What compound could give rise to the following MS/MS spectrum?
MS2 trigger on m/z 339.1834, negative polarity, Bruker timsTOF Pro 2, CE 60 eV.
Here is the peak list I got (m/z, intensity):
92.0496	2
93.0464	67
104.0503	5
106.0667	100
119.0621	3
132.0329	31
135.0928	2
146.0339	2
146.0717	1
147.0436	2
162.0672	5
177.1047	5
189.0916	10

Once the [M-H]- adduct is accounted for, M = 339.1834 + 1.0073 = 340.1907 Da.
Elemental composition C19H24N4O2 (+2.2 ppm, RDBE 10), picked from 37 formulas within 10 ppm.
Given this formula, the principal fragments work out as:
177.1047 C10H13N2O-, loss of C9H10N2O
162.0672 C8H8N3O-, loss of C11H15NO
132.0329 C7H4N2O-, loss of C12H19N2O
106.0667 C7H8N-, loss of C12H15N3O2
104.0503 C7H6N-, loss of C12H17N3O2
93.0464 C5H5N2-, loss of C14H18N2O2
Top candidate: 2-(N-methyl-1-{2-[(propan-2-yl)amino]pyridin-3-yl}formamido)-N-(4-methylphenyl)acetamide, C19H24N4O2, SMILES Cc1ccc(NC(=O)CN(C)C(=O)c2cccnc2NC(C)C)cc1
